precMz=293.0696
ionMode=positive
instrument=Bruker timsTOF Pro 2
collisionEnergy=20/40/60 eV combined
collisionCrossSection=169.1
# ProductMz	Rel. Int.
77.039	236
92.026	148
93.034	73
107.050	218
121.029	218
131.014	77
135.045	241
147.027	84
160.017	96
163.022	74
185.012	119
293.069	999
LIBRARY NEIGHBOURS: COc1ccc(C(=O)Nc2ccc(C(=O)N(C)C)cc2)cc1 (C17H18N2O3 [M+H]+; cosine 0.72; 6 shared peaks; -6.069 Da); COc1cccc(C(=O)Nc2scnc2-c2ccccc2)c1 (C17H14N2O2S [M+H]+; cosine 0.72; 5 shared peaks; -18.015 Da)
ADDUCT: [M+H]+
FORMULA: C14H13ClN2O3
FRAGMENTS: 135.045 C8H7O2+; 107.050 C7H7O+; 77.039 C6H5+
SMILES: c1(OC)cccc(C(=O)Nc2cc(Cl)c(=O)n(C)c2)c1
